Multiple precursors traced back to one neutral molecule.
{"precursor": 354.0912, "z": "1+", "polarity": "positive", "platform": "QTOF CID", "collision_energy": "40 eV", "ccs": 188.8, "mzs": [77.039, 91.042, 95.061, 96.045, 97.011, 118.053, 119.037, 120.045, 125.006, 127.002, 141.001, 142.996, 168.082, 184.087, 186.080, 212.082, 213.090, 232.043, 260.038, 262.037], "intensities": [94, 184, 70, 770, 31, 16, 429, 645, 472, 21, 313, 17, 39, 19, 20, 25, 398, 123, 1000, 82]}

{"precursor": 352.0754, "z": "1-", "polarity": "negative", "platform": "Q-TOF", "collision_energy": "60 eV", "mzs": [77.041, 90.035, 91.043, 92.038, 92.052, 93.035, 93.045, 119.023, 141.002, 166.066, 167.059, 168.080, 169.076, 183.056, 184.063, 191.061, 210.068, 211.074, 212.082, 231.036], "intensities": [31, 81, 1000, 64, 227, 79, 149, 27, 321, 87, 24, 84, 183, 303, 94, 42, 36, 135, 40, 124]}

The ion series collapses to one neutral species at 353.0839 from 354.0912 as [M+H]+; 353.0827 from 352.0754 as [M-H]-.
{"formula": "C18H15N3O3S", "fragments": "from the [M+H]+ precursor, 260.038 C13H10NO3S+, 141.001 C6H5O2S+, 125.006 C6H5OS+, 120.045 C7H6NO+, 119.037 C7H5NO+", "smiles": "O=C(Nc1ccncc1)c1cccc(NS(=O)(=O)c2ccccc2)c1"}
